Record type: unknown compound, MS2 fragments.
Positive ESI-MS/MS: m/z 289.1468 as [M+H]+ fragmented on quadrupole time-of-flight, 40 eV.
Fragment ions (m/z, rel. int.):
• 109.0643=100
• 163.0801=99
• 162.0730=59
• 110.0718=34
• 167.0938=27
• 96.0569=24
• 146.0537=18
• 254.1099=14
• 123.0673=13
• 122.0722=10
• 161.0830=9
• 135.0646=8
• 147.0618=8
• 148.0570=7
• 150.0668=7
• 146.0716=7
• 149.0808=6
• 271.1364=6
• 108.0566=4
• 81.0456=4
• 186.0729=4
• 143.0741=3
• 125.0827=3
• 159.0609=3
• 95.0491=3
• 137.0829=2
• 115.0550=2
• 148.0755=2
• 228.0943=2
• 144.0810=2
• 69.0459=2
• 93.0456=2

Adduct [M+H]+ -> M = 289.1468 - 1.0073 = 288.1395 Da
Of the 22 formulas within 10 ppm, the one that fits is C15H17FN4O (+3.1 ppm, RDBE 9).
Candidate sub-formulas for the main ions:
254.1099 C15H13FN3+, loss of H5NO
167.0938 C7H11N4O+, loss of C8H7F
163.0801 C10H10FN+, loss of C5H8N3O
162.0730 C10H9FN+, loss of C5H9N3O
146.0537 C10H7F+, loss of C5H11N4O
Match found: C15H17FN4O / Nc1ccnc(CN2CC(O)CC2c2ccc(F)cc2)n1
